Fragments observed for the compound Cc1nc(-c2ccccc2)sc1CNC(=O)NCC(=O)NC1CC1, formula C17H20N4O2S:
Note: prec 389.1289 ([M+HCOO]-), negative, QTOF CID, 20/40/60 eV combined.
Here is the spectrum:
111.0570	7	C5H7N2O-
113.0726	100	C5H9N2O-
139.0517	20	C6H7N2O2-
229.0423	3
343.1236	98	C17H19N4O2S-
Ion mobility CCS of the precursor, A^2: 196.5
